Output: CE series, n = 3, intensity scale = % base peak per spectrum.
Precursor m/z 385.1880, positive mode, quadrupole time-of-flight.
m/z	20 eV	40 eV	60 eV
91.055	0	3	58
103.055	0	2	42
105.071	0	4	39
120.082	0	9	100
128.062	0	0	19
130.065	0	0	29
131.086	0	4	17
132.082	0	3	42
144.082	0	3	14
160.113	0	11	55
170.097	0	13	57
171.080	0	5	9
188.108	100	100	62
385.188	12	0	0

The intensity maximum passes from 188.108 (C12H14NO+) at low energy to 120.082 (C8H10N+) at high energy.
- Selected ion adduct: [M+H]+
- Product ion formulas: 188.108 C12H14NO+; 170.097 C12H12N+; 160.113 C11H14N+; 144.082 C10H10N+; 132.082 C9H10N+; 131.086 C10H11+; 130.065 C9H8N+; 128.062 C10H8+
- Give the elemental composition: C20H24N4O4
- Putative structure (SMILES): O(C)CCn1nc(C(=O)NC(CN2CCCC2=O)c2ccccc2)ccc1=O
